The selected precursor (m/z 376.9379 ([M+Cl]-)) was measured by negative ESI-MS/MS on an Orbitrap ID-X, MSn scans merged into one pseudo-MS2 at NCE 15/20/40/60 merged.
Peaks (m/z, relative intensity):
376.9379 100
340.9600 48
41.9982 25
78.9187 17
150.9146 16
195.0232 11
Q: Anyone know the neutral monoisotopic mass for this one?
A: 341.9674
Q: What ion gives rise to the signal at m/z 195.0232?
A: C8H7N2O2S-
Q: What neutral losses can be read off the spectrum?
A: ClH (hydrogen chloride) to 340.9600
Q: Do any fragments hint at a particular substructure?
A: 78.9187 = bromide; 41.9982 = cyanate
Q: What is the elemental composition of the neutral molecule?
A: C12H11BrN2O3S
Q: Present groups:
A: amide; furan; thiophene; aryl bromide
Q: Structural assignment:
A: O=C(NCCNC(=O)c1cccs1)c1ccc(Br)o1
Q: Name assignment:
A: 5-bromo-N-{2-[(2-thienylcarbonyl)amino]ethyl}-2-furamide
